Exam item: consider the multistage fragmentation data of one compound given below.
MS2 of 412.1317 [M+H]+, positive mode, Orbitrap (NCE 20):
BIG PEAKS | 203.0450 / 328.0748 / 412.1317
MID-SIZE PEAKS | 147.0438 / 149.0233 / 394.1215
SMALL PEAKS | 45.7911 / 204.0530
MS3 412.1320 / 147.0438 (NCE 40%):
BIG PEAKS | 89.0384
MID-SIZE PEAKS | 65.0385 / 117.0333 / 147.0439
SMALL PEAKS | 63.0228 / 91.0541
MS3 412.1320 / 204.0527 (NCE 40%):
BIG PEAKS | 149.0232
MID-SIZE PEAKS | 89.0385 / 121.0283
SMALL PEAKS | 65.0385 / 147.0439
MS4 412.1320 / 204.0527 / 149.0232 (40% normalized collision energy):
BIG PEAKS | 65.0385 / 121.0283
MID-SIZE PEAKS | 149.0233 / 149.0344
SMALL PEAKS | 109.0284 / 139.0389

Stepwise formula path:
C21H22N3O4S+, minus C11H14NOS gives C10H8N2O3+
Suggest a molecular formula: C21H21N3O4S. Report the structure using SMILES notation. CCCCC(=O)Nc1ccc(SCc2nnc(-c3ccc4c(c3)OCO4)o2)cc1. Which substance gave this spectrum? N-[4-({[5-(2H-1,3-BENZODIOXOL-5-YL)-1,3,4-OXADIAZOL-2-YL]METHYL}SULFANYL)PHENYL]PENTANAMIDE.
